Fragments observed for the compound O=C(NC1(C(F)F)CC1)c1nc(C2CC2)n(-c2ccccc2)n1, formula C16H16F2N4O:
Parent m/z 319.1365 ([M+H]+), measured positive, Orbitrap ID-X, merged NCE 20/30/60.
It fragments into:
m/z (Th)	Intensity	annotation
65.0382	6
77.0382	6	C6H5+
89.0382	10
90.0334	5
95.0487	15
105.0443	5
117.0443	47
145.0393	3
230.0924	100
279.1240	7	C16H15N4O+
299.1301	9	C16H16FN4O+
319.1361	44	C16H17F2N4O+
